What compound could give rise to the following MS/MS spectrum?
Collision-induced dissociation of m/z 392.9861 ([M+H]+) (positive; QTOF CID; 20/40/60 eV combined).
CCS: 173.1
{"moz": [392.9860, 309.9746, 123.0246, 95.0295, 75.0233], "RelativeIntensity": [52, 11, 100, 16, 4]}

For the [M+H]+ case the neutral comes to 392.9861 - 1.0073 = 391.9788 Da.
Elemental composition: C14H9BrF4N2O2, +1.2 ppm, RDBE 9.
Reading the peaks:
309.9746 C12H8BrFN2O2+, loss of C2H2F3
123.0246 C7H4FO+, loss of C7H6BrF3N2O
95.0295 C6H4F+, loss of C8H6BrF3N2O2
75.0233 C6H3+, loss of C8H7BrF4N2O2
Bond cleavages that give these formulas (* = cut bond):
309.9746 *Oc1ncc(Br)cc1NC(=O)c1ccccc1F
123.0246 *C(=O)c1ccccc1F
95.0295 *c1ccccc1F
75.0233 *c1ccccc1*
Final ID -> O=C(Nc1cc(Br)cnc1OCC(F)(F)F)c1ccccc1F | C14H9BrF4N2O2
